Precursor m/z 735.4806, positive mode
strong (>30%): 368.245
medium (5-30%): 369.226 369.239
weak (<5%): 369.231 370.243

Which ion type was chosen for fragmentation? [2M+H]+. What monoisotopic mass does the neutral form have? 367.2372. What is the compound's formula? C21H29N5O. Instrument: Bruker timsTOF Pro 2. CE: 20 eV. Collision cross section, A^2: 269.2.
